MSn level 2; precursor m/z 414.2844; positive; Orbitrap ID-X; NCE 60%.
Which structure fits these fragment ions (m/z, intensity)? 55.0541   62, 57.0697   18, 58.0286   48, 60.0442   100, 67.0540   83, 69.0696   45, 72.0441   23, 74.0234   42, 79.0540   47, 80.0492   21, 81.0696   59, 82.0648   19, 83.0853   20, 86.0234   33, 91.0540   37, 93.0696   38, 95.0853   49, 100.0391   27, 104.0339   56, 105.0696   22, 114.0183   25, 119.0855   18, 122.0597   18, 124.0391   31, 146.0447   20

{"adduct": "[M+H-H2O]+", "formula": "C22H41NO7", "class": "Fatty acids and conjugates", "name": "Fumifungin", "smiles": "CCCCCCC(O)CCCCCCC=CC(O)C(OC(C)=O)C(O)C(N)C(=O)O", "reported_from": "Aspergillus fumigatus"}
